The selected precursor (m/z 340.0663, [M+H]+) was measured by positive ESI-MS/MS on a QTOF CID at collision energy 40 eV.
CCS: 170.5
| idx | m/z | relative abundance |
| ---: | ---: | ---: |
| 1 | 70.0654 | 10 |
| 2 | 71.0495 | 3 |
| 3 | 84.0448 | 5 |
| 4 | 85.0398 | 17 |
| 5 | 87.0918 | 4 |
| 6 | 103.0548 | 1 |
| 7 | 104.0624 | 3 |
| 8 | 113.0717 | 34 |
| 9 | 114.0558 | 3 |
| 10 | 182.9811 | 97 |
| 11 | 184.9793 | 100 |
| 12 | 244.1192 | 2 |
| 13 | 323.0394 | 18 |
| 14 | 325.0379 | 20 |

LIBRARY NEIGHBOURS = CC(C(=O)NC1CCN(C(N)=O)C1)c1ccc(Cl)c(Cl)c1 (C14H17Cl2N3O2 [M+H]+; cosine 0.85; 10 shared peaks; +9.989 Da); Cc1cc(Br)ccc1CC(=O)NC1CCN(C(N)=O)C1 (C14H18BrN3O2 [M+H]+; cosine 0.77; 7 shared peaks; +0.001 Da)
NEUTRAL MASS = 339.0582
FORMULA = C14H18BrN3O2
PRECURSOR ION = C14H19BrN3O2+
FRAGMENTS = 323.0394 C14H16BrN2O2+, 182.9811 C8H8Br+, 113.0717 C5H9N2O+, 104.0624 C8H8+, 87.0918 C4H11N2+, 85.0398 C3H5N2O+, 84.0448 C4H6NO+, 70.0654 C4H8N+
DIAGNOSTIC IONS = 70.0654 = pyrrolinium (proline/pyrrolidine immonium)
SMILES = Cc1ccc(CC(=O)NC2CCN(C(N)=O)C2)cc1Br
